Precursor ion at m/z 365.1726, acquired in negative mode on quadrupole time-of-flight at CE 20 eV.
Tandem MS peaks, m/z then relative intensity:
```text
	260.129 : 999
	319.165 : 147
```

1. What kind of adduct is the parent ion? [M+HCOO]-
2. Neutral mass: 320.1736
3. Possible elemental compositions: C10H21F5N6 (-1.2 ppm), C18H20N6 (-1.7 ppm), C17H24N2O4 (+2.5 ppm), C12H25ClN6O2 (+5.1 ppm), C12H22F2N6O2 (-8.8 ppm); 26 CHNOPSFCl formulas within 10 ppm
4. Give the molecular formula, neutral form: C17H24N2O4
5. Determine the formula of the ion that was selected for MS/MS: C18H25N2O6-
6. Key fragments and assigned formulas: 319.165 C17H23N2O4-, 260.129 C15H18NO3-
7. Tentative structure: CCOc1ccc(CC(=O)N2CCCC(O)(CC(N)=O)C2)cc1
